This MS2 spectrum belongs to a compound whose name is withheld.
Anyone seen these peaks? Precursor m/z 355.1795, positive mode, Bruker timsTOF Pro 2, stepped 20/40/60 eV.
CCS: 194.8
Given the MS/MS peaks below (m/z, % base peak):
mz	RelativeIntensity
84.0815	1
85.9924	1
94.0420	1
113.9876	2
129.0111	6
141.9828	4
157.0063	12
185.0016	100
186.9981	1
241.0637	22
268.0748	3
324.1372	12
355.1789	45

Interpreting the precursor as [M+H]+ gives M = 355.1795 - 1.0073, i.e. 354.1722 Da.
Accurate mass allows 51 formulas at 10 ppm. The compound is C18H27ClN2O3 (+3.4 ppm, 6 rings plus double bonds).
Peak-by-peak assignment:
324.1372 C17H23ClNO3+, loss of methylamine (CH5N)
241.0637 C12H14ClO3+, loss of C6H14N2
185.0016 C8H6ClO3+, loss of C10H22N2
157.0063 C7H6ClO2+, loss of C11H22N2O
129.0111 C6H6ClO+, loss of C12H22N2O2
Annotated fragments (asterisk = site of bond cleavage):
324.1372 *C1CCCN(C(=O)c2cc(Cl)c(OCC(C)C)c(OC)c2)C1
241.0637 *C(=O)c1cc(Cl)c(OCC(C)C)c(OC)c1
185.0016 *Oc1c(Cl)cc(C(*)=O)cc1OC
157.0063 *Oc1c(Cl)cc(*)cc1OC
All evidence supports C18H27ClN2O3 with the connectivity CNC1CCCN(C(=O)c2cc(Cl)c(OCC(C)C)c(OC)c2)C1.
